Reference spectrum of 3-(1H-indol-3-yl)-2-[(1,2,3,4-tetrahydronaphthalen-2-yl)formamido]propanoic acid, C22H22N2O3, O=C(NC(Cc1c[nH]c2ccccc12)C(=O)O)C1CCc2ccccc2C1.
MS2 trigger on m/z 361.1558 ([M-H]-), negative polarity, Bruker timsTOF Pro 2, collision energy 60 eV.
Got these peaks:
116.0511 100 C8H6N-
142.0664 32 C10H8N-
129.0705 18 C10H9-
74.0242 16 C2H4NO2-
130.0658 13 C9H8N-
174.0922 8 C11H12NO-
157.0666 7 C11H9O-
184.0768 6 C12H10NO-
159.0930 4 C10H11N2-
186.0933 4 C12H12NO-
159.0823 3 C11H11O-
166.0647 2
CCS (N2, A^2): 191.4
